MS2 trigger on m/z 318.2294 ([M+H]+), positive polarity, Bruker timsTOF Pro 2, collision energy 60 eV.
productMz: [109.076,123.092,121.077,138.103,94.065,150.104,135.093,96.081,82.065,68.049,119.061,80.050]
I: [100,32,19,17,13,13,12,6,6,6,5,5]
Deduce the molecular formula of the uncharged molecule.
C17H27N5O
Functional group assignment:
amide, secondary amine, tertiary amine, piperazine, pyrrolidine, pyrazole
Give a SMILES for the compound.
Cc1c(C2CNCC2C(=O)N2CCN(C3CC3)CC2)cnn1C
Substance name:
1-cyclopropyl-4-[(3R,4S)-4-(1,5-dimethyl-1H-pyrazol-4-yl)pyrrolidine-3-carbonyl]piperazine
